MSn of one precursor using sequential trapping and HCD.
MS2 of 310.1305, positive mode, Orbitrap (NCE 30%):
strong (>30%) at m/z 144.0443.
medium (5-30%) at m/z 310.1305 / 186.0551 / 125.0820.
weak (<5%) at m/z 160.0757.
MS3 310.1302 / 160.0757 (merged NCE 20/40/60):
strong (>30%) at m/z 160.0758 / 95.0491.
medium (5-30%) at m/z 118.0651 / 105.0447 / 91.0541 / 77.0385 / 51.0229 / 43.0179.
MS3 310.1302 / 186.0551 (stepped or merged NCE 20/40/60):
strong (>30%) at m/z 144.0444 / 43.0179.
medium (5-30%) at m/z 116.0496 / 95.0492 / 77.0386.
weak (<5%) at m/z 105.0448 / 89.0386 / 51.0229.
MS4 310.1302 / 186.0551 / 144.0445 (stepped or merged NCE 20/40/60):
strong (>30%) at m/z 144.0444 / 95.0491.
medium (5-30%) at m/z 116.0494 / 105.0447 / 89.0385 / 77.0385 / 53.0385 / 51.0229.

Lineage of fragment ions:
C16H16N5O2+, minus C6H6N4O gives C10H10NO+
C16H16N5O2+, minus C5H8N4 gives C11H8NO2+, minus C2H2O gives C9H6NO+
In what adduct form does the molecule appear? [M+H]+
Molecular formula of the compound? C16H15N5O2
Proposed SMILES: c1(C)onc(-c2ccccc2)c1C(=O)Nc1nncn1C1CC1
Name: N-(4-cyclopropyl-4H-1,2,4-triazol-3-yl)-5-methyl-3-phenyl-1,2-oxazole-4-carboxamide
